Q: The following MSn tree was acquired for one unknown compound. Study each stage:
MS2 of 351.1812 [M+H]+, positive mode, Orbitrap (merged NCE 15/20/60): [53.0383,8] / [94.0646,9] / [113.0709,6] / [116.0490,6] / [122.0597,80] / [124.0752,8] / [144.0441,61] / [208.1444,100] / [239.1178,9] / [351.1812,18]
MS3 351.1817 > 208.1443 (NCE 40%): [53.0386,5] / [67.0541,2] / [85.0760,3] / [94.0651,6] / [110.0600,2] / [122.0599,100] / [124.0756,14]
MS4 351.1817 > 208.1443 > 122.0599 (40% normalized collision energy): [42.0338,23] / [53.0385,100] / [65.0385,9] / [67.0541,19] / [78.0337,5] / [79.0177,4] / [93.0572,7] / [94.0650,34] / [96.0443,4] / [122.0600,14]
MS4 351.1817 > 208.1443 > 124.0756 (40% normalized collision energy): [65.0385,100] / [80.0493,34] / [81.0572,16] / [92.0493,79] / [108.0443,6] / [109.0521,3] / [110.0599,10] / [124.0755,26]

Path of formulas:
C20H23N4O2+ -(C9H5NO)-> C11H18N3O+ -(C4H10N2)-> C7H8NO+
C20H23N4O2+ -(C9H5NO)-> C11H18N3O+ -(C4H8N2)-> C7H10NO+
Formula: C20H22N4O2
Name: 3-{4-[(6-METHOXYPYRIDIN-3-YL)METHYL]PIPERAZINE-1-CARBONYL}-1H-INDOLE
Smiles: COc1ccc(CN2CCN(C(=O)c3c[nH]c4ccccc34)CC2)cn1
